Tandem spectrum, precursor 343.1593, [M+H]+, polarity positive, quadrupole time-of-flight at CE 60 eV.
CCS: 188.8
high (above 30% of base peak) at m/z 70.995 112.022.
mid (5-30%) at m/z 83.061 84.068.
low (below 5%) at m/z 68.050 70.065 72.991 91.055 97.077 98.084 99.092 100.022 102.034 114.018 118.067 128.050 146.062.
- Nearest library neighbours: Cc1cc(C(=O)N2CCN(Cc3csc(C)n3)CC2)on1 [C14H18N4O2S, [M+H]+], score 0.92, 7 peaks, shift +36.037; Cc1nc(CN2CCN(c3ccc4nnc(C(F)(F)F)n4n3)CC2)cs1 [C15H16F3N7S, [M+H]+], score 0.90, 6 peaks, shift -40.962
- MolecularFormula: C18H22N4OS
- What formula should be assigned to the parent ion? C18H23N4OS+
- Key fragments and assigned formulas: 112.022 C5H6NS+; 99.092 C5H11N2+; 97.077 C5H9N2+; 84.068 C4H8N2+; 83.061 C4H7N2+
- Which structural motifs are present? tertiary amine; nitrile; benzene ring; piperazine; thiazole
- Inferred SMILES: Cc1nc(CN2CCN(CCOc3ccc(C#N)cc3)CC2)cs1
